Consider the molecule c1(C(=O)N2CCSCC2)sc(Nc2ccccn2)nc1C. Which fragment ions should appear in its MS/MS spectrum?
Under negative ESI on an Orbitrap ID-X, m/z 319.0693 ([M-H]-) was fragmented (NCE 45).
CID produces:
* 70.9955=13 [C3H3S-]
* 102.0376=3 [C4H8NS-]
* 118.0404=50
* 190.0435=100 [C9H8N3S-]
* 259.0648=8 [C12H11N4OS-]
* 319.0679=15 [C14H15N4OS2-]
